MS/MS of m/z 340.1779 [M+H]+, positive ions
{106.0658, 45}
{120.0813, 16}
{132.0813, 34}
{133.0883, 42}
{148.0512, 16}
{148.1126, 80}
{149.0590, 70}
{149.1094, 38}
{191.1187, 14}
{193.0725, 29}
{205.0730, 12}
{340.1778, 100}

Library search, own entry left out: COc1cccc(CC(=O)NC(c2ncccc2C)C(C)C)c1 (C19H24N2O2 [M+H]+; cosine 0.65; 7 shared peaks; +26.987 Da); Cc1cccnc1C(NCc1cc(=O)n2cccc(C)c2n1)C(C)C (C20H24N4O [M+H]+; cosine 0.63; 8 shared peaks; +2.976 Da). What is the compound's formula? C18H21N5O2. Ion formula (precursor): C18H22N5O2+. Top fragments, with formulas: 149.1094 C9H13N2+; 148.1126 C10H14N+; 133.0883 C9H11N+. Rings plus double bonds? 11. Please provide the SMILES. Cn1cnc2[nH]c(=O)cc(C(=O)NCc3cnccc3C(C)(C)C)c21. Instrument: Bruker timsTOF Pro 2. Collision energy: 40 eV. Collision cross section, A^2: 189.0.
